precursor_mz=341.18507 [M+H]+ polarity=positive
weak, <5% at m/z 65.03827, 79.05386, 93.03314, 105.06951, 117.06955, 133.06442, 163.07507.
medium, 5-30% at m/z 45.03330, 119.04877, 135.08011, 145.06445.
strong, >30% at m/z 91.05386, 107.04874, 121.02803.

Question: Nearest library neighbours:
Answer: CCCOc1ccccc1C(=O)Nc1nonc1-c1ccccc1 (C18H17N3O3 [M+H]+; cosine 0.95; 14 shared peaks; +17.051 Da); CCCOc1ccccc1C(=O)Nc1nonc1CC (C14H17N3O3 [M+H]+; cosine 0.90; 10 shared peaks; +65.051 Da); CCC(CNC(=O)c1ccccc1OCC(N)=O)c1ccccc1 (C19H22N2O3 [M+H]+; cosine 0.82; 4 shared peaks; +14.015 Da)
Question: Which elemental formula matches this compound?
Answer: C20H24N2O3
Question: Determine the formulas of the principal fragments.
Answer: 145.06445 C10H9O+; 121.02803 C7H5O2+; 119.04877 C8H7O+; 107.04874 C7H7O+; 91.05386 C7H7+
Question: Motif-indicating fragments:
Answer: 91.05386 = benzyl/tropylium
Question: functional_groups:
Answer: amide, benzene ring
Question: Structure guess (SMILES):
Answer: CCCOc1ccccc1C(=O)N(CCC(N)=O)Cc1ccccc1
Question: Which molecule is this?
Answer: N-(3-amino-3-oxopropyl)-N-benzyl-2-propoxybenzamide
Question: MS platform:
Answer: Orbitrap ID-X
Question: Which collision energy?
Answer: NCE 60
